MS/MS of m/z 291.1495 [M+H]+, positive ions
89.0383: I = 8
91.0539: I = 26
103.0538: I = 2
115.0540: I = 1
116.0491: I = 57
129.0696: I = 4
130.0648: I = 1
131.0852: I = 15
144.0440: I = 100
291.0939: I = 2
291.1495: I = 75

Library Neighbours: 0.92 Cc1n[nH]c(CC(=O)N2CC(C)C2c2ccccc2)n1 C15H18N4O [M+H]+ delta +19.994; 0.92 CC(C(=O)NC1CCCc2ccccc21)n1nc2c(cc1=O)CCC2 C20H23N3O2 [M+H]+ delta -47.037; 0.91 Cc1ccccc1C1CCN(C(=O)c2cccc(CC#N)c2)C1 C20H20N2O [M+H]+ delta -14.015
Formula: C19H18N2O
Fragments: 144.0440 C9H6NO+, 131.0852 C10H11+, 129.0696 C10H9+, 116.0491 C8H6N+, 91.0539 C7H7+, 89.0383 C7H5+
Diagnostic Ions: 91.0539 = benzyl/tropylium
Smiles: Cc1c(C#N)cccc1C(=O)N1CCC(c2ccccc2)C1
Instrument: Orbitrap ID-X
Collision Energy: merged NCE 20/45/60
